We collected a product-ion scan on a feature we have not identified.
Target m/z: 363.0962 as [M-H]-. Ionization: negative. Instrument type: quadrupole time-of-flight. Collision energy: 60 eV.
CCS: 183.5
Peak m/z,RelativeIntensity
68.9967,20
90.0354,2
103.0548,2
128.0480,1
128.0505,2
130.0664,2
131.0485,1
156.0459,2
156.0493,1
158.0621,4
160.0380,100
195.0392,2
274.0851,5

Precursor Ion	C18H14F3N2O3-
Formula	C18H15F3N2O3
Rdbe	11
Groups	carboxylic acid, amide, benzene ring, pyridine, trifluoromethyl
Smiles	Cc1nc(C(F)(F)F)ccc1C(=O)N1Cc2ccccc2CC1C(=O)O
